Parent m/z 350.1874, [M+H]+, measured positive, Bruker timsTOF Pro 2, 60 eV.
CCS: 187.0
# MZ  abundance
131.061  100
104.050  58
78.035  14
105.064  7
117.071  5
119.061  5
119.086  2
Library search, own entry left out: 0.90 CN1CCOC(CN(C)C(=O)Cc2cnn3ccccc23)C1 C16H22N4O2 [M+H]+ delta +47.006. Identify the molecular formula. C21H23N3O2. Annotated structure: Cc1ccc(C2(C(=O)NCc3cnn4ccccc34)CCOCC2)cc1.
